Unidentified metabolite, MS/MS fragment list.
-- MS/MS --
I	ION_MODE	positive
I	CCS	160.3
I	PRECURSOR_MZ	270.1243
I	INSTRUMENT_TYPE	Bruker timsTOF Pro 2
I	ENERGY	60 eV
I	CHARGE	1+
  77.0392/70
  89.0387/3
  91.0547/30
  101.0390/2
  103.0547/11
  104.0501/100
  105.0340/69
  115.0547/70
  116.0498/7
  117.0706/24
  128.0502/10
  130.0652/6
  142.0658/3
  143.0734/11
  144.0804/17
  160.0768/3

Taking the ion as [M+H]+, the neutral mass is 270.1243 - 1.0073 = 269.1170 Da.
Q: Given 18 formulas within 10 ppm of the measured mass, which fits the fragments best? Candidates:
C12H16FN3O3 -2.0 ppm, 97%
C15H15N3O2 +2.2 ppm, 100%
C10H16ClN7 +5.4 ppm, 97%
C8H12FN9O +7.9 ppm, 100%
Both C15H15N3O2 and C8H12FN9O account for the product ions equally. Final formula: C15H15N3O2 (+2.2 ppm, RDBE 10).
The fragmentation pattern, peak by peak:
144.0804 C10H10N+, loss of C5H6N2O2
143.0734 C10H9N+, loss of C5H7N2O2
128.0502 C9H6N+, loss of C6H10N2O2
116.0498 C8H6N+, loss of C7H10N2O2
77.0392 C6H5+, loss of C9H11N3O2; phenyl
Substructures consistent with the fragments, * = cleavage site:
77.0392 *c1ccccc1
Conclusion: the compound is C#CCNC(=O)NCCc1coc(-c2ccccc2)n1, formula C15H15N3O2.
